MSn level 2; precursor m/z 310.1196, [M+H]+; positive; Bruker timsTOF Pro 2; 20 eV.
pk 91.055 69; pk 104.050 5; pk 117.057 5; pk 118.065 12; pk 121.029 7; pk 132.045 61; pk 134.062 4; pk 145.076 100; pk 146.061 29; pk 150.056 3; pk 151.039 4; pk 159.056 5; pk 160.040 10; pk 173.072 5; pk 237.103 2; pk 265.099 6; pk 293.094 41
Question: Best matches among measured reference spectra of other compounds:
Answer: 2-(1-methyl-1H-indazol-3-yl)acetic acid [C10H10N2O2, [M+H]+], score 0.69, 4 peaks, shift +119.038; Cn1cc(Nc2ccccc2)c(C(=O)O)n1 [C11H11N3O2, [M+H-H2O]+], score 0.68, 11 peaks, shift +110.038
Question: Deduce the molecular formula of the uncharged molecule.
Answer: C17H15N3O3
Question: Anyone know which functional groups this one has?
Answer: amide; benzene ring
Question: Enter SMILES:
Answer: NC(=O)c1ccccc1OCc1nc(Cc2ccccc2)no1
